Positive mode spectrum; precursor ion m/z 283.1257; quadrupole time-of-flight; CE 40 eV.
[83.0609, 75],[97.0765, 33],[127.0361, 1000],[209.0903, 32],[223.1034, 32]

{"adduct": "[M+H-CH3OH]+", "formula": "C15H20F2N2O3", "fragments": "127.0361 C7H5F2+, 97.0765 C5H9N2+, 83.0609 C4H7N2+", "smiles": "c1ccc(F)c(CN2CCN(C(=O)C(OC)OC)CC2)c1F"}
